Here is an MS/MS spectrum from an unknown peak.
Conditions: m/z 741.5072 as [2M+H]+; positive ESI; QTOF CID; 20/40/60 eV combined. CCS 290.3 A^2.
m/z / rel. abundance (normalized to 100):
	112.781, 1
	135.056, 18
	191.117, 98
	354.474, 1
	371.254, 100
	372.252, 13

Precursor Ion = C40H61N12O2+
Formula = C20H30N6O
Groups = amide; piperidine; pyrazole
Smiles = CCc1nc(C2CCN(C(=O)c3cnn(C(C)CC)c3C3CC3)CC2)n[nH]1
